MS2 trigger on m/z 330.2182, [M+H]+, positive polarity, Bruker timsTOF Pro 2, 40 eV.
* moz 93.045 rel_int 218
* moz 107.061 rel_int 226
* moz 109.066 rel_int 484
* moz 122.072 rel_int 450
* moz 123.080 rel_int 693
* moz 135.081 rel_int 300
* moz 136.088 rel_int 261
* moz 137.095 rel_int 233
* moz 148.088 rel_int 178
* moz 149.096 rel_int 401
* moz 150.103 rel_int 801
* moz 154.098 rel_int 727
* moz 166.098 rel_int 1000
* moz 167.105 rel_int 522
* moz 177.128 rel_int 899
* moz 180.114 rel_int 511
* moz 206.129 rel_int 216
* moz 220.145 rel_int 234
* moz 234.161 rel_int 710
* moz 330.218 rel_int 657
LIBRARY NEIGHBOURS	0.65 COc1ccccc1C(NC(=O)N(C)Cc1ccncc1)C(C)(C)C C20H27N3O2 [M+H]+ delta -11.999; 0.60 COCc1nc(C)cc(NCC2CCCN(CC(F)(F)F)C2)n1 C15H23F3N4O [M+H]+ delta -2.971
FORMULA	C19H27N3O2
FRAGMENTS	177.128 C12H17O+; 166.098 C8H12N3O+; 150.103 C8H12N3+
SMILES	CC1CCN(c2cc(C)nc(COC)n2)C(c2ccc(CC)o2)C1
